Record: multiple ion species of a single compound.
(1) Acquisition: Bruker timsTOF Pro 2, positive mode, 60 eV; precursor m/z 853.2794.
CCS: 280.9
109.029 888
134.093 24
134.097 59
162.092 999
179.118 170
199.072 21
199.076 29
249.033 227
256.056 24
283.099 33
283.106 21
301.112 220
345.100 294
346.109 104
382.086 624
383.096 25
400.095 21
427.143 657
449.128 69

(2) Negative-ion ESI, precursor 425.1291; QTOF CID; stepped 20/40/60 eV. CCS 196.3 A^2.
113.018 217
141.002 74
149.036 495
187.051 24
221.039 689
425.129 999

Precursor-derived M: 426.1361 from 853.2794 as [2M+H]+, 426.1364 from 425.1291 as [M-H]-.
Proposed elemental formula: C21H22N4O4S
MS2 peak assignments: from the [M-H]- precursor, 113.018 C4H5N2S-
Best-matching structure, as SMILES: Cc1occc1C(=O)Nc1nc(CC(=O)NCc2ccc(C(=O)N(C)C)cc2)cs1
